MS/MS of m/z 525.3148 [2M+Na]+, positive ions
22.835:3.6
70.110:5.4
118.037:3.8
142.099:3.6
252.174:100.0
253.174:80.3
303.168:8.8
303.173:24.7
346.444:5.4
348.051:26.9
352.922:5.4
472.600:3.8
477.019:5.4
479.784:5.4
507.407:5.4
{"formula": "C13H21N3O2", "precursor_ion": "C26H42N6NaO4+", "fragments": "118.037 C4H5N3Na+", "rdbe": "5", "smiles": "CCOC1(C)CN(C(=O)c2ccn(C(C)C)n2)C1", "name": "3-(3-ethoxy-3-methylazetidine-1-carbonyl)-1-(propan-2-yl)-1H-pyrazole", "instrument": "Bruker timsTOF Pro 2", "collision_energy": "stepped 20/40/60 eV", "ccs": "233.7"}
